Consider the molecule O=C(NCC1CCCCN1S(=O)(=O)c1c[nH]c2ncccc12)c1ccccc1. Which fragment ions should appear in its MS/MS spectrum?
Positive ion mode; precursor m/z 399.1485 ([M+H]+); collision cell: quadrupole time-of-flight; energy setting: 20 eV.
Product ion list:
**big peaks (above 30% of base peak)** 201.139 [C13H17N2+] 219.150 [C13H19N2O+] 399.149 [C20H23N4O3S+]
**mid-size peaks (5-30%)** 98.097 [C6H12N+] 105.034 [C7H5O+] 181.007 [C7H5N2O2S+] 202.133 278.097 [C13H16N3O2S+]
**small peaks (below 5%)** 210.034
